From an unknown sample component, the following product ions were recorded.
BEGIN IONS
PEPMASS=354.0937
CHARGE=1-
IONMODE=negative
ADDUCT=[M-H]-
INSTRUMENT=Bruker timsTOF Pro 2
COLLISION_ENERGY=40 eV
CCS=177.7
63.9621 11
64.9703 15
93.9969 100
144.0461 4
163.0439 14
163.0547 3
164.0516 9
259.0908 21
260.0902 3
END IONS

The [M-H]- assignment implies a neutral mass of 354.0937 + 1.0073 = 355.1010 Da.
94 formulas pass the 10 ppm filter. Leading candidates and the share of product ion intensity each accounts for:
C16H22NO4PS +0.7 ppm, 100%
C12H19F2N3O5S -1.0 ppm, 100%
C15H18FN3O4S +2.2 ppm, 100%
C11H23ClN5O2PS +3.1 ppm, 100%
Although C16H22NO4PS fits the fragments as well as C15H18FN3O4S does, the formula is C15H18FN3O4S (+2.2 ppm, RDBE 8).
Working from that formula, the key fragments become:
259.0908 C14H15N2OS-, loss of CH2FNO3
164.0516 C9H7FNO-, loss of C6H10N2O3S
93.9969 CH4NO2S-, loss of C14H13FN2O2
64.9703 HO2S-, loss of C15H16FN3O2
63.9621 O2S-, loss of C15H17FN3O2
Fragments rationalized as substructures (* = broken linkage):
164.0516 *c1cc2c(cc1F)NC(=O)CC2
93.9969 *S(=O)(=O)NC
This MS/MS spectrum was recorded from CNS(=O)(=O)C1CCN(C(=O)c2cc3c(cc2F)NC(=O)CC3)C1, which has the formula C15H18FN3O4S.
